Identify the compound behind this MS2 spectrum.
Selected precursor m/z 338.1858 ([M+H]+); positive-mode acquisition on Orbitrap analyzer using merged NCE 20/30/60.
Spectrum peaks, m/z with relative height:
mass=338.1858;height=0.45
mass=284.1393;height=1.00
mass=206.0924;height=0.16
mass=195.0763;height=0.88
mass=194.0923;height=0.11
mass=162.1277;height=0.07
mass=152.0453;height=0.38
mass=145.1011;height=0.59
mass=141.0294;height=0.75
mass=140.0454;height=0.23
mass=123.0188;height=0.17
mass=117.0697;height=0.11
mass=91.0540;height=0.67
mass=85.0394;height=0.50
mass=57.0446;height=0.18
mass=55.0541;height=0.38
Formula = C20H23N3O2
Smiles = O=C(c1cnc(OCC2CC2)cn1)N1CCCC1Cc1ccccc1
Name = 2-(2-benzylpyrrolidine-1-carbonyl)-5-(cyclopropylmethoxy)pyrazine
